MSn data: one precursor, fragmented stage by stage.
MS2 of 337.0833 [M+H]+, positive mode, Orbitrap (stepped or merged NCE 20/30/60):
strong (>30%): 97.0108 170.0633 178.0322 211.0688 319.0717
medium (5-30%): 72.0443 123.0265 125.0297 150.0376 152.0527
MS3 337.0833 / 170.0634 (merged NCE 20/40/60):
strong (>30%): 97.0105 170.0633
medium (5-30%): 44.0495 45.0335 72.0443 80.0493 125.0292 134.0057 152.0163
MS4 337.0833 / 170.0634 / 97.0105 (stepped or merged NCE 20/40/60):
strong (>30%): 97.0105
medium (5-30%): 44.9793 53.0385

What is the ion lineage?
C13H16F3N2O3S+, minus C5H4F3NO2 gives C8H12NOS+, minus C3H7NO gives C5H5S+
1. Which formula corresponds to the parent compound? C13H15F3N2O3S
2. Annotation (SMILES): c1csc(C2CN(C(=O)CC(=O)NCC(F)(F)F)CCO2)c1
